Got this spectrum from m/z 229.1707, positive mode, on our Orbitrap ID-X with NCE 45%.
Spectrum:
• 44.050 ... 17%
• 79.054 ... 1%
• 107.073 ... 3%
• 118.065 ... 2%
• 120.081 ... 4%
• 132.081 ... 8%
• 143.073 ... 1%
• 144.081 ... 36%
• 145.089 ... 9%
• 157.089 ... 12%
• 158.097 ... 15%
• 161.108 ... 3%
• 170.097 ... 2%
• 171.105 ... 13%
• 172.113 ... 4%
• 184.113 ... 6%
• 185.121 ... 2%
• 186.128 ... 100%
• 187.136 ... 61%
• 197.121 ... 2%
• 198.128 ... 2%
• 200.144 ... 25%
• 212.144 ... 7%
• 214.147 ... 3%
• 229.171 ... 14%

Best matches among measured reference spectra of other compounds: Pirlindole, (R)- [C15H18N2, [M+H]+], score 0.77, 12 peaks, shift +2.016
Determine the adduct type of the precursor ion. [M+H]+
What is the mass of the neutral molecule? 228.1626
Which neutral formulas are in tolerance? C12H21FN2O (-1.6 ppm), C15H20N2 (+3.4 ppm), C14H25Cl (-4.6 ppm)
Formula: C15H20N2
Fragment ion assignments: 200.144 C14H18N+, 187.136 C13H17N+, 186.128 C13H16N+, 171.105 C12H13N+, 158.097 C11H12N+, 157.089 C11H11N+, 144.081 C10H10N+, 44.050 C2H6N+
Compound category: 1,4-benzodiazepines
Structural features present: secondary amine, aniline nitrogen, benzene ring
Q: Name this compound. Vabicaserin
Annotation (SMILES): c1cc2c3c(c1)C1CCCC1CN3CCNC2
